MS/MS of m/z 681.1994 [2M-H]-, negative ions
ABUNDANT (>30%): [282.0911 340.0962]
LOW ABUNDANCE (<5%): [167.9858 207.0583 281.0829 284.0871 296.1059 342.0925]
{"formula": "C16H20ClNO5", "fragments": "340.0962 C16H19ClNO5-, 282.0911 C14H17ClNO3-", "smiles": "COC1(C(=O)Nc2ccc(OCC(=O)O)c(Cl)c2)CCCCC1", "name": "2-[2-chloro-4-(1-methoxycyclohexaneamido)phenoxy]acetic acid", "instrument": "Bruker timsTOF Pro 2", "collision_energy": "stepped 20/40/60 eV", "ccs": "248.0"}
